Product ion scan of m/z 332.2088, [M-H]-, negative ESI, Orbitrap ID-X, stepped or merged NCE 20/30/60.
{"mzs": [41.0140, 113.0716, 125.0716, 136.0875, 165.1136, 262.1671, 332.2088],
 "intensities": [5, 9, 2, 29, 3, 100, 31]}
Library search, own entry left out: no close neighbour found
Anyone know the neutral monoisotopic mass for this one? 333.2165
Formulas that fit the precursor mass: C17H35NOS2 (+0.2 ppm), C17H27N5O2 (-1.2 ppm), C12H27F4N5O (+2.7 ppm), C16H31NO6 (+2.8 ppm), C14H28FN5O3 (-4.6 ppm); 6 CHNOPSFCl formulas within 5 ppm
Determine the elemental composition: C17H27N5O2
Neutral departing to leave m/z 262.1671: C4H6O
Best-matching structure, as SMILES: CCCC(=O)N1CCCC1C(=O)NCc1nnc2n1CCCCC2
